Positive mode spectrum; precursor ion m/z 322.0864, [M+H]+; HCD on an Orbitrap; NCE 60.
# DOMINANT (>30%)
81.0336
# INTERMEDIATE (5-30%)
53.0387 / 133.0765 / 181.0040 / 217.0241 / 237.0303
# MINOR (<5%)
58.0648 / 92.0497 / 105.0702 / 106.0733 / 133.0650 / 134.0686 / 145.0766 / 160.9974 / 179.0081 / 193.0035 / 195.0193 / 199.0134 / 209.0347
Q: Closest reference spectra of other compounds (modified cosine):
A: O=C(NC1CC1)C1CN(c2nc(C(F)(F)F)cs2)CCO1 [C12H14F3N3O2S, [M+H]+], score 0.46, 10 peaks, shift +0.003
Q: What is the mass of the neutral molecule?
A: 321.0783
Q: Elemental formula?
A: C14H15N3O4S
Q: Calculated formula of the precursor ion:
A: C14H16N3O4S+
Q: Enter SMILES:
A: N1(C)c2ccccc2N(CC(=O)NCc2ccco2)S1(=O)=O
